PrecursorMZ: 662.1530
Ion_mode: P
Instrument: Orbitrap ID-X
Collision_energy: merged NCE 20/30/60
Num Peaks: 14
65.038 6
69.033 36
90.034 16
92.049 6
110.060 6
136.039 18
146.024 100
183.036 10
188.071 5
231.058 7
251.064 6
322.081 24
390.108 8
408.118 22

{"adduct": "[M+H]+", "formula": "C32H23ClF3N7O4", "name": "EGFR-IN-8", "smiles": "O=C(Nc1cccc(-c2nc(-c3ccc(NC(=O)c4cccnc4)cc3Cl)no2)c1)Nc1ccc(NC(=O)C2CC2)c(C(F)(F)F)c1"}
